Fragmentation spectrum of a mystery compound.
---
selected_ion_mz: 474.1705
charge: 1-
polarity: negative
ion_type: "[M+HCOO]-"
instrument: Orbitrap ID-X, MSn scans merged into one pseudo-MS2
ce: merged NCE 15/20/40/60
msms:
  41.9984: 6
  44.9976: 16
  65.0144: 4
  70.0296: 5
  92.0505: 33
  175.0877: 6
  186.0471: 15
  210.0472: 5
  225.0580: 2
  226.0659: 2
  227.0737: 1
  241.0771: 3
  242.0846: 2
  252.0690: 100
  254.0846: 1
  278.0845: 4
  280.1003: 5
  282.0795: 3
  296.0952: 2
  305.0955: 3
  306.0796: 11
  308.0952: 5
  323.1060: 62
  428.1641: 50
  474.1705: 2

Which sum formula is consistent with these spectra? C23H20FN7O
Which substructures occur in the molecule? amide; benzene ring; pyridine; pyrazole; aryl fluoride
Suggested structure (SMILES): O=C(CCc1nnc2c3cc(-c4ccc(F)cc4)nn3ccn12)NCCc1cccnc1
Name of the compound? 3-[9-(4-FLUOROPHENYL)PYRAZOLO[1,5-A][1,2,4]TRIAZOLO[3,4-C]PYRAZIN-3-YL]-N-[2-(3-PYRIDINYL)ETHYL]PROPANAMIDE
